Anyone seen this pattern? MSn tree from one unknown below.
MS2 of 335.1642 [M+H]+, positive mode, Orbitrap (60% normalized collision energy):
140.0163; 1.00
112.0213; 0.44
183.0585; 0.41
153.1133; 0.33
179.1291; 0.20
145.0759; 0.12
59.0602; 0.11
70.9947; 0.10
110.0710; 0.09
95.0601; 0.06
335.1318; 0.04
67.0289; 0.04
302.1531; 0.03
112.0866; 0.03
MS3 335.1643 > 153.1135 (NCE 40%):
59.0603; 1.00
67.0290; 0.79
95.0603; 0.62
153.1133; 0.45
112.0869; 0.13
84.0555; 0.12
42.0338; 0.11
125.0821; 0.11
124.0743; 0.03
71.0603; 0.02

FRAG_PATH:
C15H23N6OS+ -(C8H10N2OS)-> C7H13N4+
{"formula": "C15H22N6OS", "smiles": "CCNc1cc(NCCNC(=O)c2sc(C)nc2C)nc(C)n1"}
